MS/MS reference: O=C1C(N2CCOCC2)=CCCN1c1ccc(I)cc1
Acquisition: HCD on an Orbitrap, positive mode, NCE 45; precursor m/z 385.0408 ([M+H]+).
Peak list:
# over 30%
313.020 [C12H14IN2+]; 341.014 [C13H14IN2O+]; 171.092 [C11H11N2+]; 82.065 [C5H8N+]; 385.041 [C15H18IN2O2+]; 110.060 [C6H8NO+]
# 5 to 30%
186.115 [C12H14N2+]; 96.081 [C6H10N+]; 231.962 [C7H7IN+]; 94.065 [C6H8N+]; 173.083 [C11H11NO+]; 140.107 [C8H14NO+]; 214.110 [C13H14N2O+]; 98.060 [C5H8NO+]; 105.057 [C7H7N+]; 185.107 [C12H13N2+]
